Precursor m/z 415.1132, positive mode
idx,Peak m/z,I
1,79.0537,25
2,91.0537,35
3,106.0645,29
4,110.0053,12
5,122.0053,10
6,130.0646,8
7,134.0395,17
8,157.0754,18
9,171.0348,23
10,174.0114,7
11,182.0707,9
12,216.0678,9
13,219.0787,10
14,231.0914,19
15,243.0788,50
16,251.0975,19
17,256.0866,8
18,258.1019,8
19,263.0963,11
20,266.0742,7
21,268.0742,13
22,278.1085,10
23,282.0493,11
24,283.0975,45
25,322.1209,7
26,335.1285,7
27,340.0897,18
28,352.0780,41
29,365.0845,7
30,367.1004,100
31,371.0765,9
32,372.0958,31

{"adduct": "[M+H]+", "neutral_mass": "414.1063", "formula": "C22H15FN6S", "fragments": "243.0788 C11H8FN6+, 171.0348 C10H4FN2+, 91.0537 C7H7+, 79.0537 C6H7+", "smiles": "c1cc(-n2nnnc2-c2cnc(-c3cccs3)nc2-c2ccccc2F)ccc1C", "instrument": "Orbitrap ID-X", "collision_energy": "60% (normalized)"}
